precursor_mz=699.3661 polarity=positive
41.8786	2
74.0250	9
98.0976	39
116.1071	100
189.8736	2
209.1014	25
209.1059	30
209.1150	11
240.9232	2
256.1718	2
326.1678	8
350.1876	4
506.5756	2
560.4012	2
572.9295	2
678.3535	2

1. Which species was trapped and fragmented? [2M+H]+
2. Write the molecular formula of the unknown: C21H23N3O2
3. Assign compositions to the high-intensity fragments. 350.1876 C21H24N3O2+; 209.1059 C14H13N2+; 116.1071 C6H14NO+; 98.0976 C6H12N+
4. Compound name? rac-(2R,5S)-5-hydroxy-2-methyl-N-(2-phenyl-1H-indol-3-yl)piperidine-1-carboxamide
5. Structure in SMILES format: CC1CCC(O)CN1C(=O)Nc1c(-c2ccccc2)[nH]c2ccccc12
6. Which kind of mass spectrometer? Bruker timsTOF Pro 2
7. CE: 60 eV
8. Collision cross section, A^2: 246.6
